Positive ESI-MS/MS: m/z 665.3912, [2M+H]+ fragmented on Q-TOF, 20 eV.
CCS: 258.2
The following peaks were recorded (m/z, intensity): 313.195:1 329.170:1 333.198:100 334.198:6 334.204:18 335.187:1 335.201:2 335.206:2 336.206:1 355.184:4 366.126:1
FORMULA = C16H26F2N2O3
FRAGMENTS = 333.198 C16H27F2N2O3+
